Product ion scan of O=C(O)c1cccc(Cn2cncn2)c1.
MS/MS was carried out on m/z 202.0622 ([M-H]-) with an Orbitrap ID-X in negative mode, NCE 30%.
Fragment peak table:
68.025[100]
135.007[5]
158.072[18]
